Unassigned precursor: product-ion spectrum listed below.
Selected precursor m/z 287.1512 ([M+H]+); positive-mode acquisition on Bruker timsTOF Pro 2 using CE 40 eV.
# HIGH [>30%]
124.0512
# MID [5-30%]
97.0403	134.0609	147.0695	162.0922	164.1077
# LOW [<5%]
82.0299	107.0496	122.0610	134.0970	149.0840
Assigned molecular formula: C15H18N4O2. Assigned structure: Cc1ccc2c(c1)OC(C)CN2C(=O)c1cnn(C)c1N.
